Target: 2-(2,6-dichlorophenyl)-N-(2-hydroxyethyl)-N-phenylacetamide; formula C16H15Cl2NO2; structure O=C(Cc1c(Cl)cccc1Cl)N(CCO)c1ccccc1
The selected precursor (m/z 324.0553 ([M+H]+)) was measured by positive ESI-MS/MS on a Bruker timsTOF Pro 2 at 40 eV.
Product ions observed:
| m/z | rel. int. |
|---|---|
| 118.066 | 42 |
| 120.081 | 301 |
| 138.092 | 69 |
| 158.977 | 999 |
